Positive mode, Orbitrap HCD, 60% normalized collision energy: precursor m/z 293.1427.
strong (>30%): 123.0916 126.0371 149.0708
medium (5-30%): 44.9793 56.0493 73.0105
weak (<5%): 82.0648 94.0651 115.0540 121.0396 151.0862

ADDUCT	[M+H]+
FORMULA	C14H20N4OS
SMILES	Cc1csc(C(C)NC(=O)Cc2c(C)nn(C)c2C)n1
